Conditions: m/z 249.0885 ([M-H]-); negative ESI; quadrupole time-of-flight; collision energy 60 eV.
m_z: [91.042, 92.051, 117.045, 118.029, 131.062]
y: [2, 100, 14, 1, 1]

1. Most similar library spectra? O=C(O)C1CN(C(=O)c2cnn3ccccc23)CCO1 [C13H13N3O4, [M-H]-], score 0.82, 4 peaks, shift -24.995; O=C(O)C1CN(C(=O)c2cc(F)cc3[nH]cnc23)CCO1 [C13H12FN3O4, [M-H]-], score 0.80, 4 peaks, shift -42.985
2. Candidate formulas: C12H20ClFS (-0.2 ppm), C12H14N2O4 (+1.7 ppm), C7H15ClN6O2 (+5.1 ppm), C10H11FN6O (-8.2 ppm), C12H17ClF2O (+8.7 ppm); 16 CHNOPSFCl formulas within 10 ppm
3. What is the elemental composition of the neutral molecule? C12H14N2O4
4. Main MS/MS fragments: 117.045 C7H5N2-; 92.051 C6H6N-
5. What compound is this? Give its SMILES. O=C(CCC(=O)O)Nc1ccc(C(=O)NC)cc1
